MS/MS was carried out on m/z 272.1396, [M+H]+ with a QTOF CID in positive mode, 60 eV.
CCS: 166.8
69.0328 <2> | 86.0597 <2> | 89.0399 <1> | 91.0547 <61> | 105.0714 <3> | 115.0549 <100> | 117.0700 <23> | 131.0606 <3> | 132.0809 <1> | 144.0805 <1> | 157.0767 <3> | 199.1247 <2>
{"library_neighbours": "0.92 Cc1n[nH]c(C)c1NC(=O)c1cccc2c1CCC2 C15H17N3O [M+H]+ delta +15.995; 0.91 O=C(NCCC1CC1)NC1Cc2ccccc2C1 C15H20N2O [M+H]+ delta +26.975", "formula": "C15H17N3O2", "diagnostic_ions": "91.0547 = benzyl/tropylium", "smiles": "CC(C)(C(N)=O)c1nc(-c2ccc3c(c2)CCC3)no1", "name": "2-[3-(2,3-dihydro-1H-inden-5-yl)-1,2,4-oxadiazol-5-yl]-2-methylpropanamide"}
